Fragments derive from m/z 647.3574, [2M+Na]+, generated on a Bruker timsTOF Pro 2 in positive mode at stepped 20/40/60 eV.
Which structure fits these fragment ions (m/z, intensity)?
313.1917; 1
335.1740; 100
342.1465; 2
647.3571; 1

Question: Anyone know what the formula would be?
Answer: C19H24N2O2
Question: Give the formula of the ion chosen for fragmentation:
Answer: C38H48N4NaO4+
